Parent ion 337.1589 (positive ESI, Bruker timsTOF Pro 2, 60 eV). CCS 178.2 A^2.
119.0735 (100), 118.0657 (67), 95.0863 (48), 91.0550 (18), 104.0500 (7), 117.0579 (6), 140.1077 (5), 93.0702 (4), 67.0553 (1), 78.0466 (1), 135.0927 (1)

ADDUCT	[M+H]+
CANDIDATE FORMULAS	C17H21F5O (+1.1 ppm), C12H19F3N6O2 (-1.6 ppm), C14H22F6O2 (-2.3 ppm), C17H24N2O3S (+2.6 ppm), C13H24N2O8 (-4.9 ppm); 50 CHNOPSFCl formulas within 10 ppm
FORMULA	C17H24N2O3S
DIAGNOSTIC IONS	91.0550 = benzyl/tropylium
SMILES	CC(NC(=O)C1CC2CCC1C2)c1ccccc1NS(C)(=O)=O
